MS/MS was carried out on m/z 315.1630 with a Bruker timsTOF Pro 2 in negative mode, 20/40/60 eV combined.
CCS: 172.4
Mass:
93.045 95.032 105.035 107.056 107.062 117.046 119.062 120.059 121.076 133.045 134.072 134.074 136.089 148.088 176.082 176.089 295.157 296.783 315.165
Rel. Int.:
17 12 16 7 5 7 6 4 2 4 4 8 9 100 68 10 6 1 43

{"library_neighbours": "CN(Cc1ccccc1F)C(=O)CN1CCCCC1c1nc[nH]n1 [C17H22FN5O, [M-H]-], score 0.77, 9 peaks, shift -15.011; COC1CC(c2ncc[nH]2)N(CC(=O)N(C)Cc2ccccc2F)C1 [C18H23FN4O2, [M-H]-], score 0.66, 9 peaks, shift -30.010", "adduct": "[M-H]-", "candidate_formulas": "C17H21FN4O (+1.1 ppm), C19H25ClN2 (-1.1 ppm), C20H20N4 (+4.7 ppm), C17H26F2OS (+9.6 ppm), C14H25FN4OS (-9.6 ppm); 26 CHNOPSFCl formulas within 10 ppm", "formula": "C17H21FN4O", "precursor_ion": "C17H20FN4O-", "fragments": "295.157 C17H19N4O-, 176.082 C9H10N3O-, 148.088 C8H10N3-, 134.072 C7H8N3-, 117.046 C7H5N2-, 107.062 C6H7N2-, 95.032 C6H4F-, 93.045 C5H5N2-", "neutral_losses": "FH (hydrogen fluoride) to 295.157", "rdbe": "9", "smiles": "CN(Cc1ccccc1F)C(=O)CN1CCCC1c1ncc[nH]1"}
